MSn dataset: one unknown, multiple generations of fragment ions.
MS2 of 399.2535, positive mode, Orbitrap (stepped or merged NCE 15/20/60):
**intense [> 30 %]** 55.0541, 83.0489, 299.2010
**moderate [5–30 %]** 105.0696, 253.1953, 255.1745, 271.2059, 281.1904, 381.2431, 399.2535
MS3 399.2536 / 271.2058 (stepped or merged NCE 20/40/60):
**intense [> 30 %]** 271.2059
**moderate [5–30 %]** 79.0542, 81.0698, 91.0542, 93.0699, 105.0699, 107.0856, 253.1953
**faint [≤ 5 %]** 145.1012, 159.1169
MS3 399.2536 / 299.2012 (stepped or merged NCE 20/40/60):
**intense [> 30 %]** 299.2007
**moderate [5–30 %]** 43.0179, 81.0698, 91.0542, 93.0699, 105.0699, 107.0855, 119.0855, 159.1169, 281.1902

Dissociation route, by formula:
C25H35O4+, minus C6H8O3 gives C19H27O+
C25H35O4+, minus C5H8O2 gives C20H27O2+
adduct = [M+H-H2O]+
formula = C25H36O5
smiles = CC(C)=CCCC1(C)C=CC(OC(=O)C=C(C)C)C(C)(O)C=CC(=O)C(CO)=CC1
name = vibsanin B
